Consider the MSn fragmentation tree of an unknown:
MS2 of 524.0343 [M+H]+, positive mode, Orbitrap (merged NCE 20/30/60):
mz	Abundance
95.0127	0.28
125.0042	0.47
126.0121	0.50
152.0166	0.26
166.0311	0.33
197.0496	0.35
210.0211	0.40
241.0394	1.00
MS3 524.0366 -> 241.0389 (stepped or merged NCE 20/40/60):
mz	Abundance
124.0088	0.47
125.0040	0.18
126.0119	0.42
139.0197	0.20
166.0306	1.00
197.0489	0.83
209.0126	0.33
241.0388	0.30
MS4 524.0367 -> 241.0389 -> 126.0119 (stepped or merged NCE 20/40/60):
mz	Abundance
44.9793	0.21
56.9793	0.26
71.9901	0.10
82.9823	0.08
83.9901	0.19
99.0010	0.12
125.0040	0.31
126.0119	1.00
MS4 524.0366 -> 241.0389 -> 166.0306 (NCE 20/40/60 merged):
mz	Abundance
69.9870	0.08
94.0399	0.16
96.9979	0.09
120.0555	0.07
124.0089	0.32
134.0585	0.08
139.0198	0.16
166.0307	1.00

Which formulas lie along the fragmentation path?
C19H18N5O7S3+ -(C11H9NO4S2)-> C8H9N4O3S+ -(C4H5NO3)-> C4H4N3S+
C19H18N5O7S3+ -(C11H9NO4S2)-> C8H9N4O3S+ -(C2H3O3)-> C6H6N4S+
{"formula": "C19H17N5O7S3", "class": "Beta lactams", "smiles": "CON=C(C(=O)NC1C(=O)N2C(C(=O)O)=C(CSC(=O)c3ccco3)CSC12)c1csc(N)n1", "name": "Ceftiofur"}
